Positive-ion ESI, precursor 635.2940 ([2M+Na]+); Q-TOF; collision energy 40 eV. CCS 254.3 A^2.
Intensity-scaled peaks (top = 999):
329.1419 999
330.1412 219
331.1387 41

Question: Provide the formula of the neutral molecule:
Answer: C15H22N4OS
